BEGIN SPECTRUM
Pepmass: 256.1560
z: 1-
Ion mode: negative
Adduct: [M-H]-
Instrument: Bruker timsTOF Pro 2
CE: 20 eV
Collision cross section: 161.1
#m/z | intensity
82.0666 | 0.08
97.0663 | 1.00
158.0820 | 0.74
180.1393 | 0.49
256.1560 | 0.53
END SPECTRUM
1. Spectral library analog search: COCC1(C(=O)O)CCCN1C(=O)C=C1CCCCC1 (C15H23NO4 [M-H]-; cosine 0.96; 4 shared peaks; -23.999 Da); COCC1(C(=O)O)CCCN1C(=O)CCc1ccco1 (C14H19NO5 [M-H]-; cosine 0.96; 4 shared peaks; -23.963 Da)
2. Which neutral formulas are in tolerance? C13H23NO4 (+2.2 ppm), C14H19N5 (-3.0 ppm), C14H24FNS (+7.5 ppm); 4 CHNOPSFCl formulas within 10 ppm
3. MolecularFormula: C13H23NO4
4. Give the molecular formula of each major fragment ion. 180.1393 C11H18NO-, 158.0820 C7H12NO3-, 97.0663 C6H9O-, 82.0666 C5H8N-
5. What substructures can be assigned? carboxylic acid; amide; methoxy; pyrrolidine
6. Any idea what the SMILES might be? COCC1(C(=O)O)CCCN1C(=O)CC(C)(C)C
